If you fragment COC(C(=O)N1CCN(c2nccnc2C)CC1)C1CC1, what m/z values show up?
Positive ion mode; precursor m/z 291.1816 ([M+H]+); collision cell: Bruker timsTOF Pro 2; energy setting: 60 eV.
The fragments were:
peak_mz | Intensity
--- | ---
83.0620 | 11
85.0653 | 14
93.0454 | 100
95.0609 | 11
107.0610 | 17
109.0766 | 39
119.0610 | 11
120.0559 | 18
132.0562 | 13
134.0720 | 63
135.0672 | 10
136.0873 | 44
146.0724 | 21
147.0796 | 16
162.1031 | 16
163.0990 | 21
CCS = 167.5
